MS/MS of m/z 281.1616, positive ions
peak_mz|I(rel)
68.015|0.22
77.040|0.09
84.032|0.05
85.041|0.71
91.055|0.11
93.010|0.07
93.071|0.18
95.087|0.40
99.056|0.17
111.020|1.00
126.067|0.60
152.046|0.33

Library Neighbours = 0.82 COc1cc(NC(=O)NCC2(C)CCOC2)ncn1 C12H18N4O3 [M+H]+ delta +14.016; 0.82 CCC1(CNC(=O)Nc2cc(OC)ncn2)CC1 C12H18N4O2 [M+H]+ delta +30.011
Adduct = [M+H]+
Neutral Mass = 280.1535
Candidate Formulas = C13H20N4O3 (+2.8 ppm), C11H22F2N4S (+3.6 ppm), C8H21ClN8O (+5.8 ppm), C13H20F4N2 (-6.9 ppm), C12H24O7 (+7.6 ppm); 12 CHNOPSFCl formulas within 10 ppm
Formula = C13H20N4O3
Fragments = 126.067 C5H8N3O+, 95.087 C7H11+, 85.041 C3H5N2O+
Smiles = COc1cc(NC(=O)NCC2(O)CCCCC2)ncn1
Instrument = Bruker timsTOF Pro 2
Collision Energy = 60 eV
Ccs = 166.7
